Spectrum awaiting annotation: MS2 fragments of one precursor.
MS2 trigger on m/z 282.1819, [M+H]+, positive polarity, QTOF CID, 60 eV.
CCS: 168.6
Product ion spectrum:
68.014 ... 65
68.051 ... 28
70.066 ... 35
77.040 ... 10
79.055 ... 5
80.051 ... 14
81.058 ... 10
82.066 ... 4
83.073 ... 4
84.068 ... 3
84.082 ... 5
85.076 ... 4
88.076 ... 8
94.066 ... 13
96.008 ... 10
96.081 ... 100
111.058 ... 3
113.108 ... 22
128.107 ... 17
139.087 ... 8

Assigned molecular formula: C14H23N3O3. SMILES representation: COCCN1CCC(NC(=O)c2conc2C(C)C)C1.
